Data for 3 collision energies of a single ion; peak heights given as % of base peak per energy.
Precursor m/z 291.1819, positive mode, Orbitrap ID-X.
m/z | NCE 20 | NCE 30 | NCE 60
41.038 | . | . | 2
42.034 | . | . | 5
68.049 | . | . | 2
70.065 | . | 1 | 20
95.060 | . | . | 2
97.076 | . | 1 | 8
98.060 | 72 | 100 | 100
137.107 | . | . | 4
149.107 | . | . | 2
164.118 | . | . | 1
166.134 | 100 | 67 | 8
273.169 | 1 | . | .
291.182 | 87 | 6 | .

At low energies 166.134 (C9H16N3+) dominates the spectrum; 98.060 (C5H8NO+) does so at high energies.
adduct	[M+H]+
formula	C15H22N4O2
smiles	Cc1cc(C2CCCN(C(=O)C3CCC(=O)N3C)C2)n[nH]1
